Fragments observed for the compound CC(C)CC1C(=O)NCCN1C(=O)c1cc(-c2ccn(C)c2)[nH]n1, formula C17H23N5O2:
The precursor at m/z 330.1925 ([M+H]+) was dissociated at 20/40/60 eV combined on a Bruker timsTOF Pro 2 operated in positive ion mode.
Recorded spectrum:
91.055	8
94.065	6	C6H8N+
112.112	4	C7H14N+
117.058	10
118.066	42
119.061	31	C7H7N2+
173.082	62	C9H9N4+
174.068	99	C9H8N3O+
217.109	100	C11H13N4O+
284.187	4	C16H22N5+
302.198	73	C16H24N5O+
330.192	30	C17H24N5O2+
